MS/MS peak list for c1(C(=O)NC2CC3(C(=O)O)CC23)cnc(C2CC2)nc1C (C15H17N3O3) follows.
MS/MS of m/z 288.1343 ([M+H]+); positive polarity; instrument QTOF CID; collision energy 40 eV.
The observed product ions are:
66.035 87 C4H4N+
94.029 999 C5H4NO+
105.045 89 C6H5N2+
106.066 158
133.077 311 C8H9N2+
135.093 69 C8H11N2+
161.072 748 C9H9N2O+
178.098 121 C9H12N3O+
